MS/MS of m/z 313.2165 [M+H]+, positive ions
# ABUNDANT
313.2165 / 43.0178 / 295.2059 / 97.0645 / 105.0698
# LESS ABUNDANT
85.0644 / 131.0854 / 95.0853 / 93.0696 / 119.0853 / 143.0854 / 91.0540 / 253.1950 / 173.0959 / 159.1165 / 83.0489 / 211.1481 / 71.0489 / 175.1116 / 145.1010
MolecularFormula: C21H28O2. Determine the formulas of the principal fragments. 295.2059 C21H27O+; 131.0854 C10H11+; 105.0698 C8H9+; 97.0645 C6H9O+; 95.0853 C7H11+; 93.0696 C7H9+; 85.0644 C5H9O+; 43.0178 C2H3O+. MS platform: Orbitrap ID-X. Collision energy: NCE 20/30/60 merged.
